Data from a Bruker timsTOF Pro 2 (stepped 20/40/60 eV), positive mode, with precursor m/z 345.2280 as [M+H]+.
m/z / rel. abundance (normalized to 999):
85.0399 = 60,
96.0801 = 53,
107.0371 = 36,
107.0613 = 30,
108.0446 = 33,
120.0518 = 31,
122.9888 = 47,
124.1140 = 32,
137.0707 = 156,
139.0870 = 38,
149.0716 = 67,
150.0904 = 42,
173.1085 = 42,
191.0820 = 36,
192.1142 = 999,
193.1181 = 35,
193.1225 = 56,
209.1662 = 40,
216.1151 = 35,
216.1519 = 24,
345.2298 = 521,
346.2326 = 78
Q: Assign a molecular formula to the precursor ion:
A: C19H29N4O2+
Q: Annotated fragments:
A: 192.1142 C10H14N3O+; 149.0716 C8H9N2O+; 137.0707 C7H9N2O+; 96.0801 C6H10N+; 85.0399 C3H5N2O+
Q: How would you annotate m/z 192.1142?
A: C10H14N3O+
Q: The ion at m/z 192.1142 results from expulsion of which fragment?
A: C9H15NO
Q: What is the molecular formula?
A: C19H28N4O2
Q: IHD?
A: 8
Q: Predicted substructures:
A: amide, methoxy, tertiary amine, pyrimidine
Q: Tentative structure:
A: COc1ncnc2c1CN(C(C)C(=O)NCCC1=CCCCC1)CC2
